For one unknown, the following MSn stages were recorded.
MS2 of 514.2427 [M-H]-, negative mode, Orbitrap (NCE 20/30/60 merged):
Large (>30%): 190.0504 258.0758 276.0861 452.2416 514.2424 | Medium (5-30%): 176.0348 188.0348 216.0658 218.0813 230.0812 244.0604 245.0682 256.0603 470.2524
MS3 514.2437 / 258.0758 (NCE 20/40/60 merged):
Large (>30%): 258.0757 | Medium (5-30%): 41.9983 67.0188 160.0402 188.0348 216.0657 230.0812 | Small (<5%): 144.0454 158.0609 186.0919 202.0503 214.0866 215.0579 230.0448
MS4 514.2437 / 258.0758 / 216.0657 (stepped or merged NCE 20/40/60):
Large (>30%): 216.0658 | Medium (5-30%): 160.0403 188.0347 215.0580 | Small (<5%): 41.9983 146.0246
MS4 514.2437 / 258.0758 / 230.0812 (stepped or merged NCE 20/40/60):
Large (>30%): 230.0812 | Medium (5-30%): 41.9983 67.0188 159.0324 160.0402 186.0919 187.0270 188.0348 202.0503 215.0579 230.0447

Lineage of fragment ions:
C28H36NO8-, minus C14H24O4 gives C14H12NO4-, minus C2H2O gives C12H10NO3-
C28H36NO8-, minus C14H24O4 gives C14H12NO4-, minus CO gives C13H12NO3-
{"formula": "C28H37NO8", "smiles": "CC(C)=CCCC(C)=CCCC1(C)Oc2c(c(O)cc3c2CN(C(CCC(=O)O)C(=O)O)C3=O)CC1O"}
